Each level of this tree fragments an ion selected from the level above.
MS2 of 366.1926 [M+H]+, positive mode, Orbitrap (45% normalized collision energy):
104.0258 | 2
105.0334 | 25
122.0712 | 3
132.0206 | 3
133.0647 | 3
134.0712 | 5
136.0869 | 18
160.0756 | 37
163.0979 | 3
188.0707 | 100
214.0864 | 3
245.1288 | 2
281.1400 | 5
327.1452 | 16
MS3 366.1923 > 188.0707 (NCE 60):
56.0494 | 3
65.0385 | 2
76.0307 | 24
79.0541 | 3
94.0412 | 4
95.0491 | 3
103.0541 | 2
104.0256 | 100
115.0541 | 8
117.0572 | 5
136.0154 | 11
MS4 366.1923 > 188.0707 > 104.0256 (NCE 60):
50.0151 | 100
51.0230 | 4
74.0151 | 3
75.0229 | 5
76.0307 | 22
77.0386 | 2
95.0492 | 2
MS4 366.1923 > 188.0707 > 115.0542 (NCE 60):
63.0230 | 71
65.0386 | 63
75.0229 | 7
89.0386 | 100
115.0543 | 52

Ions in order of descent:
C20H24N5O2+ -(C9H14N4)-> C11H10NO2+ -(C4H6NO)-> C7H4O+
FORMULA: C20H23N5O2
SMILES: O=C(NC1CC1)c1ccc(C(=O)N2CCCN(c3cccnn3)CC2)cc1
NAME: N-cyclopropyl-4-[4-(pyridazin-3-yl)-1,4-diazepane-1-carbonyl]benzamide
